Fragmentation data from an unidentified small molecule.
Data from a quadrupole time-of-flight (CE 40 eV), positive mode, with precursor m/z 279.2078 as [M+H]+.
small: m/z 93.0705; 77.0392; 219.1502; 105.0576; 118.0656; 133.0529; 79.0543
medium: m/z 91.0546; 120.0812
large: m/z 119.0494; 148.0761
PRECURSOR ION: C16H27N2O2+
FRAGMENTS: 148.0761 C9H10NO+, 120.0812 C8H10N+, 119.0494 C8H7O+, 91.0546 C7H7+
DIAGNOSTIC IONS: 91.0546 = benzyl/tropylium
FORMULA: C16H26N2O2
RDBE: 5
SMILES: CNC(=O)c1cccc(CN(CC(C)(C)O)C(C)C)c1
